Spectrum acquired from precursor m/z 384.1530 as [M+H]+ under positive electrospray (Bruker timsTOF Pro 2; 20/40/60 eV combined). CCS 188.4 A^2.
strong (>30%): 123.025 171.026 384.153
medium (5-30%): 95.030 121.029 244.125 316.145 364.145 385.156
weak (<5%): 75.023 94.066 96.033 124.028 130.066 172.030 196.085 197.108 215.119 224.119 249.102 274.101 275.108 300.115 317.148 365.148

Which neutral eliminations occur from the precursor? FH (hydrogen fluoride) to 364.145
Chemical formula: C21H19F2N3O2
What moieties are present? amide, benzene ring, pyrazole
Q: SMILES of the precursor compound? Cc1c(C2CC2)nn(-c2ccccc2)c1NC(=O)c1ccccc1OC(F)F
